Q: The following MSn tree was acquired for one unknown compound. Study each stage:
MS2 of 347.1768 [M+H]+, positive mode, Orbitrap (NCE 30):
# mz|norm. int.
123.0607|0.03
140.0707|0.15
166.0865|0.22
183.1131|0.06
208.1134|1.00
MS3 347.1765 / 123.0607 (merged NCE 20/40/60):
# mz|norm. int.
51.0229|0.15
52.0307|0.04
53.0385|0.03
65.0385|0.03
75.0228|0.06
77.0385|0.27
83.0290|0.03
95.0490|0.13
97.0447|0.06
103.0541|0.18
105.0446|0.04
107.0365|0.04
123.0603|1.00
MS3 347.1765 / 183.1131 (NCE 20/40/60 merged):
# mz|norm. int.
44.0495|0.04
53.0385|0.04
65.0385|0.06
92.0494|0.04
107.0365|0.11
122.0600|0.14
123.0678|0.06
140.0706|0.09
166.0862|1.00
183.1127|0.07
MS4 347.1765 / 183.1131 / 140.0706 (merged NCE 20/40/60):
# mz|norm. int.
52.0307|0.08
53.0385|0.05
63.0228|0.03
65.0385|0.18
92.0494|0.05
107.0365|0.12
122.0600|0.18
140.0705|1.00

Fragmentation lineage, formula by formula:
C19H24FN2O3+, minus C11H16N2O3 gives C8H8F+
C19H24FN2O3+, minus C10H9FO gives C9H15N2O2+, minus C2H5N gives C7H10NO2+
Q: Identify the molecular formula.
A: C19H23FN2O3
Q: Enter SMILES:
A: COc1cc(C)n(CCNC(=O)CCc2ccc(F)c(C)c2)c(=O)c1
